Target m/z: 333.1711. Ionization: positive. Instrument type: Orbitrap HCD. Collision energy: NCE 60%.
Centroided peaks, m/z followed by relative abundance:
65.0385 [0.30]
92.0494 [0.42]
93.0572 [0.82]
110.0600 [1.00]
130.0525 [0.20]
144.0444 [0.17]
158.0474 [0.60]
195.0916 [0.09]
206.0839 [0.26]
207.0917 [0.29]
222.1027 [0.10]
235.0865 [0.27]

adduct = [M+H]+
formula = C20H20N4O
smiles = CCCCc1nnc(-c2cc3ccccc3n2Cc2ccccn2)o1
